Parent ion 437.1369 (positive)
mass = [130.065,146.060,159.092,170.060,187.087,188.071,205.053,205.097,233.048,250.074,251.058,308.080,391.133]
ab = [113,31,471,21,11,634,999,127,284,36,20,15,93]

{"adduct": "[M+H]+", "formula": "C23H21ClN4O3", "neutral_losses": "CH2O2 (formic acid (or H2O + CO)) to 391.133", "diagnostic_ions": "159.092 = tryptophan immonium; 130.065 = indolylmethyl (quinolinium)", "smiles": "Cc1[nH]nc(-c2ccc(Cl)cc2)c1CC(=O)NC(Cc1c[nH]c2ccccc12)C(=O)O", "instrument": "Orbitrap ID-X", "collision_energy": "NCE 30%"}
